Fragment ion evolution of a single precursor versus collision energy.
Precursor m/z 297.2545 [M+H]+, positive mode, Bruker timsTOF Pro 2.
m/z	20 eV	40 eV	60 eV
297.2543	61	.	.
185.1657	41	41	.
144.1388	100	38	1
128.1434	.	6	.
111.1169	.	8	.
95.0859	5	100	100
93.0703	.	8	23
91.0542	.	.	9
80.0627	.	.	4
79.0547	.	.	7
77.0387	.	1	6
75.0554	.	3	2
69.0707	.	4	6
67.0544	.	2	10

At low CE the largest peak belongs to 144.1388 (C8H18NO+); by high CE, 95.0859 (C7H11+) is largest.
{"fragments": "185.1657 C10H21N2O+; 144.1388 C8H18NO+; 95.0859 C7H11+; 93.0703 C7H9+", "formula": "C17H32N2O2", "smiles": "CN(C(=O)NCC1CCCCCC1)C1CCC(CO)CC1"}
